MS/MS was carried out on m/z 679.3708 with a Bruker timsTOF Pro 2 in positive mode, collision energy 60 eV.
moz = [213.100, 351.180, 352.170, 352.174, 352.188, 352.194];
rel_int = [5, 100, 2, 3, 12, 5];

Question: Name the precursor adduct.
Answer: [2M+Na]+
Question: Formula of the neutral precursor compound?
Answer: C18H24N4O2
Question: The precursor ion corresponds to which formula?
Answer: C36H48N8NaO4+
Question: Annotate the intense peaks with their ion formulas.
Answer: 351.180 C18H24N4NaO2+; 213.100 C11H14N2NaO+
Question: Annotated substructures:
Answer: amide; methoxy; tertiary amine; benzene ring; pyrrolidine; imidazole
Question: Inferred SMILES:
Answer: O(C)C1CC(c2ncc[nH]2)N(Cc2cccc(C(=O)N(C)C)c2)C1
